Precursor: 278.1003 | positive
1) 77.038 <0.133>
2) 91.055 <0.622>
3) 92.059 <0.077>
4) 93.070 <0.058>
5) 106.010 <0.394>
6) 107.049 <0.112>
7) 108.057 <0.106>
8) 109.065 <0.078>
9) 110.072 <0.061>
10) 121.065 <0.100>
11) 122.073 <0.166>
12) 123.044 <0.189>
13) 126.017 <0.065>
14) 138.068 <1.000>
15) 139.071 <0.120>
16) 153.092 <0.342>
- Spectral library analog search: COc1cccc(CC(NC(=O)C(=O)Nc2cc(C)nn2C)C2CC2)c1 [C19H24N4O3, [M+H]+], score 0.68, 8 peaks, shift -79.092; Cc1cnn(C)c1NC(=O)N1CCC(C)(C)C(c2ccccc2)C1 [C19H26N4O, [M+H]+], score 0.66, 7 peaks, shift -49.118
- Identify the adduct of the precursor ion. [M+H]+
- Neutral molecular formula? C12H14F3NO3
- Which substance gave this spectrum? 3,5-dimethoxy-4-methyl-N-(2,2,2-trifluoroethyl)benzamide
- Any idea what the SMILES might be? COc1cc(C(=O)NCC(F)(F)F)cc(OC)c1C
- Instrument: Bruker timsTOF Pro 2
- Energy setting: 40 eV
- CCS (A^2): 159.2
